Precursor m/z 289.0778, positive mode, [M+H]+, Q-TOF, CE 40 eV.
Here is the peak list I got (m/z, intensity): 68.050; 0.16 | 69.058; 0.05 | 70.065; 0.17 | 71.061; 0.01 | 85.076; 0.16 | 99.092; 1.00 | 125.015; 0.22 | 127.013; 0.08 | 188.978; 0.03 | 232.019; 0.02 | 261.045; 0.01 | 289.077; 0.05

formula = C12H17ClN2O2S
smiles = Cc1c(Cl)cccc1S(=O)(=O)N1CCCNCC1
